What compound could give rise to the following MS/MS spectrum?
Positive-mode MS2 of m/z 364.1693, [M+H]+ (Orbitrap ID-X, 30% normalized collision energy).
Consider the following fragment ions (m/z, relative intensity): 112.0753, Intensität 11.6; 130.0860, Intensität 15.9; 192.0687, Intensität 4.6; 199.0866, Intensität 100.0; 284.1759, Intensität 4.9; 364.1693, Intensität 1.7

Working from [M+H]+: M = 364.1693 - 1.0073 = 363.1620 Da.
Of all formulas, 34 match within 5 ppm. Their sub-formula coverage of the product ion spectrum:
C10H27ClFN7O2S +0.2 ppm, 88%
C9H27FN7O3PS +0.7 ppm, 97%
C18H25N3O3S +1.0 ppm, 100%
C14H29F3NO2PS +3.2 ppm, 97%
C16H30NO4PS -3.6 ppm, 96%
Preferred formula C18H25N3O3S -- +1.0 ppm, RDBE 8, strongest fragment support.
Annotated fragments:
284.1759 C17H22N3O+, loss of CH4O2S
199.0866 C12H11N2O+, loss of C6H15NO2S
192.0687 C7H14NO3S+, loss of C11H12N2
112.0753 C6H10NO+, loss of C12H16N2O2S
Bond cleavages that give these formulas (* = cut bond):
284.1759 *C(C)(C)CN(C)C(=O)c1cnn(-c2ccccc2C)c1C
199.0866 *C(=O)c1cnn(-c2ccccc2C)c1C
192.0687 *C(=O)N(C)CC(C)(C)S(C)(=O)=O
112.0753 *C(=O)N(C)CC(*)(C)C
ID: C(C)(C)(CN(C)C(=O)c1cnn(-c2ccccc2C)c1C)S(C)(=O)=O  FORMULA: C18H25N3O3S
